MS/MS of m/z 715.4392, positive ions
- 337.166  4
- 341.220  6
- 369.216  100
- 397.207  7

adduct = [2M+Na]+
formula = C20H30N2O3
groups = amide; methoxy; benzene ring; pyrrolidine
smiles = CCCC(=O)N1CCCC1C(=O)NCC(C)(C)c1ccc(OC)cc1
instrument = Bruker timsTOF Pro 2
collision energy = 40 eV
ccs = 270.3
